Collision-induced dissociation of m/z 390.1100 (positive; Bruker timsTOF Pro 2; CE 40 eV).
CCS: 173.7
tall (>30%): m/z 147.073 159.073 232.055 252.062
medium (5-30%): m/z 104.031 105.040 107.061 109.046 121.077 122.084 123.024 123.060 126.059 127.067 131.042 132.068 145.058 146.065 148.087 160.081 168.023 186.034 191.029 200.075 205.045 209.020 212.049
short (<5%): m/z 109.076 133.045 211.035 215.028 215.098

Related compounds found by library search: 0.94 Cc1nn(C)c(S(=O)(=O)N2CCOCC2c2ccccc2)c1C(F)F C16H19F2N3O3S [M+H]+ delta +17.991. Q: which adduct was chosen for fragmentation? [M+H]+. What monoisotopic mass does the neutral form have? 389.1021. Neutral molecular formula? C16H18F3N3O3S. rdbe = 8. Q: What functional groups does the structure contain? sulfonamide; benzene ring; morpholine; pyrazole; aryl fluoride. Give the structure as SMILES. Cc1nn(C)c(S(=O)(=O)N2CCOCC2c2ccc(F)cc2)c1C(F)F.
